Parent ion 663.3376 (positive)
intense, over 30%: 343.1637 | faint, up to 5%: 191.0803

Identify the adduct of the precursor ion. [2M+Na]+
Which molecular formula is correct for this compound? C17H24N2O4
Does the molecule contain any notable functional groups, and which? amide, methoxy, benzene ring, pyrrolidine
Structural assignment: c1c(OCCC(=O)N2CC(OC)CC2C(N)=O)ccc(C)c1C
Name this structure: (2S,4S)-1-[3-(3,4-dimethylphenoxy)propanoyl]-4-methoxypyrrolidine-2-carboxamide
Instrument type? Bruker timsTOF Pro 2
Collision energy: 60 eV
Collision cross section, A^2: 247.7
